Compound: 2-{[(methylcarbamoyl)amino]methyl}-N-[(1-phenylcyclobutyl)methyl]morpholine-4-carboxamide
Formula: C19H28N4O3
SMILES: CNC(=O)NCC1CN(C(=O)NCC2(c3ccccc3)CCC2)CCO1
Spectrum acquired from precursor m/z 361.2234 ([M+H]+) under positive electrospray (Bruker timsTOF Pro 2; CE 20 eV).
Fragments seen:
330.182 100
143.082 49
304.203 20
361.224 20
174.125 12
117.103 5
287.175 2
CCS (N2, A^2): 186.9
